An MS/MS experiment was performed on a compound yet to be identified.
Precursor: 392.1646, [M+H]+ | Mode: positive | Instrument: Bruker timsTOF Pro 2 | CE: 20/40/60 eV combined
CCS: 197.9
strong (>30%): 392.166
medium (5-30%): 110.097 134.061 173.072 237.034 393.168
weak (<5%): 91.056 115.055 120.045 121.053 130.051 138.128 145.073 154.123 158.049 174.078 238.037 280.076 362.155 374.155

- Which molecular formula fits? C19H25N3O4S
- Deduced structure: COc1ccccc1-n1cc(S(=O)(=O)N2CCCC3(CCOCC3)C2)cn1
